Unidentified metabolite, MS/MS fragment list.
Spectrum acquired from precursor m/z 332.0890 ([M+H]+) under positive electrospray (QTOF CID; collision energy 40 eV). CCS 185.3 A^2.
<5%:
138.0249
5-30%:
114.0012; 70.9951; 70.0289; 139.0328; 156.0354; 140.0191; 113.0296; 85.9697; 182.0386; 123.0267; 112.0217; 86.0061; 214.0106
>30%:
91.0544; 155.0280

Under [M+H]+, neutral M equals 332.0890 - 1.0073 = 331.0817 Da.
Only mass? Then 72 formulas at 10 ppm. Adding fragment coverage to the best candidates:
C10H16F3N3O4S +1.1 ppm, 97%
C16H17N3OS2 +1.3 ppm, 96%
C13H18FN3O2S2 -2.2 ppm, 96%
C13H15F2N3O3S +4.5 ppm, 94%
Tied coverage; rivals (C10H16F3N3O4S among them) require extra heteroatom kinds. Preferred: C16H17N3OS2, +1.3 ppm, RDBE 10.
Key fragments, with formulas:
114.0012 C4H4NOS+, loss of C12H14N2S
113.0296 C5H7NS+, loss of C11H11N2OS
91.0544 C7H7+, loss of C9H11N3OS2; benzyl/tropylium
85.9697 C2NOS+, loss of C14H18N2S
70.9951 C3H3S+, loss of C13H15N3OS
Bond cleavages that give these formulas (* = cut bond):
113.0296 *c1sc(C)nc1C
91.0544 *Cc1ccccc1
70.9951 *CCCS*
Note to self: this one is Cc1nc(C)c(-c2nnc(SCCCc3ccccc3)o2)s1, C16H17N3OS2.
